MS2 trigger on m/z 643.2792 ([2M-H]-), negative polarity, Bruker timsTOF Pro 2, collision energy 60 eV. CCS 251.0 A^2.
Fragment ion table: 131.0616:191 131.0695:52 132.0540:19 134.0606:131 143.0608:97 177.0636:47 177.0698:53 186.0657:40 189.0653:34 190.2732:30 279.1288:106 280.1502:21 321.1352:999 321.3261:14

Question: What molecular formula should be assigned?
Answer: C18H18N4O2
Question: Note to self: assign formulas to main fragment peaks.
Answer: 321.1352 C18H17N4O2-, 186.0657 C10H8N3O-, 143.0608 C9H7N2-, 134.0606 C8H8NO-, 131.0616 C8H7N2-
Question: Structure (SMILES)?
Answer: CC(=O)Nc1ccc(C(=O)NCCc2nc3ccccc3[nH]2)cc1
Question: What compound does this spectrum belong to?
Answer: N-[2-(1H-1,3-benzodiazol-2-yl)ethyl]-4-acetamidobenzamide
